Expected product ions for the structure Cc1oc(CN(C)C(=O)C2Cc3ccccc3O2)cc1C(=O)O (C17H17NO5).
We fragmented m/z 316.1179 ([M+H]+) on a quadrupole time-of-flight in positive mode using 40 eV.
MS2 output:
139.040 (999), 121.029 (582), 119.050 (115), 93.034 (26), 91.055 (47), 79.019 (42)
